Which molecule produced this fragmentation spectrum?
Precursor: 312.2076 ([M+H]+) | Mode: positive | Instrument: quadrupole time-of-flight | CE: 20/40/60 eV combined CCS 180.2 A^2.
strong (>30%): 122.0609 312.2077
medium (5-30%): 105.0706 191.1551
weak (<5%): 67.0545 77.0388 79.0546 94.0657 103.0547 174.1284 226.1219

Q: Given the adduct [M+H]+, what is the neutral mass? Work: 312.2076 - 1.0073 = 311.2003 Da.
We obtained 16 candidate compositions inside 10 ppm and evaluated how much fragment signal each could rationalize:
C19H25N3O +1.8 ppm, 100%
C16H26FN3O2 -1.9 ppm, 99%
C17H30NO2P -3.5 ppm, 99%
C16H29N3OS -9.0 ppm, 99%
Best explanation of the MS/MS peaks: C19H25N3O (+1.8 ppm, RDBE 9).
Proposed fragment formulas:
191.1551 C12H19N2+, loss of C7H7NO
122.0609 C7H8NO+, loss of C12H18N2
105.0706 C8H9+, loss of C11H17N3O
94.0657 C6H8N+, loss of C13H18N2O
77.0388 C6H5+, loss of C13H21N3O; phenyl
Record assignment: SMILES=Cc1ccc(CN2CCC(NC(=O)c3cc(C)[nH]c3C)C2)cc1; formula=C19H25N3O
